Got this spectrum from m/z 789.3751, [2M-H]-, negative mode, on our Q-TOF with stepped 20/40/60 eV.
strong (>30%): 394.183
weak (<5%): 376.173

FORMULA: C21H27F2NO4
FRAGMENTS: 394.183 C21H26F2NO4-
GROUPS: carboxylic acid; amide; alcohol; benzene ring; piperidine; pyrrolidine; aryl fluoride
SMILES: OC(=O)CC(C)(C)CC(=O)N1C2CCC1CC(O)(Cc1ccc(F)cc1F)C2
